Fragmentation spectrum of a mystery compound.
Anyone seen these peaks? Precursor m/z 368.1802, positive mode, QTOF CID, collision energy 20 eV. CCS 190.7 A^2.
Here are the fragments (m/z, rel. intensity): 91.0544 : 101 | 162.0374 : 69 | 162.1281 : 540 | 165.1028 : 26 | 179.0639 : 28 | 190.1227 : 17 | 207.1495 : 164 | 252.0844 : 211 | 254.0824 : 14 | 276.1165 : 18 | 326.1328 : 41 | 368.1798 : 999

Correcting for [M+H]+, the parent compound comes out at 368.1802 - 1.0073 = 367.1729 Da.
Elemental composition C21H25N3OS (+3.0 ppm, RDBE 11), picked from 57 formulas within 10 ppm.
Interpretation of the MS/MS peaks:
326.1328 C18H20N3OS+, loss of propene (C3H6)
207.1495 C12H19N2O+, loss of C9H7NS
162.1281 C11H16N+, loss of C10H10N2OS
162.0374 C9H8NS+, loss of C12H18N2O
91.0544 C7H7+, loss of C14H19N3OS; benzyl/tropylium
The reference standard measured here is N-[2-(1,3-benzothiazol-2-yl)ethyl]-2-[benzyl(propan-2-yl)amino]acetamide, C21H25N3OS, CC(C)N(CC(=O)NCCc1nc2ccccc2s1)Cc1ccccc1.
